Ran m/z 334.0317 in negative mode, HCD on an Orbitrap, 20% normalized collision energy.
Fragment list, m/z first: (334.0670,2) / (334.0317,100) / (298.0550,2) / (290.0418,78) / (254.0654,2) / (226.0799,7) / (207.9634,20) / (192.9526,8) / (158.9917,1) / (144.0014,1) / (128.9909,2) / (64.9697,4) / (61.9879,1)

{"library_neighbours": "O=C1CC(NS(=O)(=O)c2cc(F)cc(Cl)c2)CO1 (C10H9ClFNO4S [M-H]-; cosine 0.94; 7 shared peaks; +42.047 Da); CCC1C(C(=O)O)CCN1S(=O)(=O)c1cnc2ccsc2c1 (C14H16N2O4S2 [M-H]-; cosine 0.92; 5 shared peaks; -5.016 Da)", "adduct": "[M-H]-", "candidate_formulas": "C19H7F2NO3 (-1.3 ppm), C13H15ClFNO4S (-1.4 ppm), C8H12F3N3O6S (-2.7 ppm), C12H13ClF2N3O2P (-3.6 ppm), C17H7ClFN5 (+4.7 ppm); 48 CHNOPSFCl formulas within 5 ppm", "formula": "C13H15ClFNO4S", "fragments": "290.0418 C12H14ClFNO2S-, 64.9697 HO2S-", "groups": "carboxylic acid; sulfonamide; benzene ring; pyrrolidine; aryl fluoride; aryl chloride", "smiles": "O=C(O)CCC1CCCN1S(=O)(=O)c1cc(F)ccc1Cl"}
